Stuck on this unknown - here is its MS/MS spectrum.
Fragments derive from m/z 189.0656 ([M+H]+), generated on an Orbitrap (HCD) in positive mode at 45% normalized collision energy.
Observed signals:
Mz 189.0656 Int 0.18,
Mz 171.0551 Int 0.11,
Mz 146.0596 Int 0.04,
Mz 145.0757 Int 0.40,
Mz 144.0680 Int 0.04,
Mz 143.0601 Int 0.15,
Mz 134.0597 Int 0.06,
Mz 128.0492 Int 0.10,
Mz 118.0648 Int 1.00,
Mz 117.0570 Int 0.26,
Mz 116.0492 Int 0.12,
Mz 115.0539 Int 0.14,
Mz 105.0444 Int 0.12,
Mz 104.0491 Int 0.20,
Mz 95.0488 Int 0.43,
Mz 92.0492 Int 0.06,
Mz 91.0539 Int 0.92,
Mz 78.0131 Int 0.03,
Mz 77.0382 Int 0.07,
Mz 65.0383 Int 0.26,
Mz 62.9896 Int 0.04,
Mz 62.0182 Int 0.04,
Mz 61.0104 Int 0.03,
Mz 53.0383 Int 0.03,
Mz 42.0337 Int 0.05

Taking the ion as [M+H]+, the neutral mass is 189.0656 - 1.0073 = 188.0583 Da.
Neutral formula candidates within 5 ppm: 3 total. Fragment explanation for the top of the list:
C10H8N2O2 -1.4 ppm, 97%
C7H12ClF3 +1.9 ppm, 0%
C5H9ClN6 +3.2 ppm, 7%
C10H8N2O2 accounts for m/z 95.0488 as C6H7O+, something the runner-up C5H9ClN6 cannot do.
Looks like C10H8N2O2 is the answer: fragments fit, -1.4 ppm, RDBE 8.
Working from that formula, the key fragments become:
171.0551 C10H7N2O+, loss of water (H2O)
145.0757 C9H9N2+, loss of carbon dioxide (CO2)
143.0601 C9H7N2+, loss of formic acid (or H2O + CO) (CH2O2)
128.0492 C9H6N+, loss of CH3NO2
95.0488 C6H7O+, loss of C4H2N2O
Interpreted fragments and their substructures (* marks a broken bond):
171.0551 *C(=O)c1ccc(-n2cccn2)cc1
145.0757 *c1ccc(-n2cccn2)cc1
143.0601 *c1ccc(-n2cccn2)cc1
On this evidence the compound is 4-(1H-Pyrazol-1-yl)benzoic acid (C10H8N2O2), SMILES O=C(O)c1ccc(-n2cccn2)cc1.
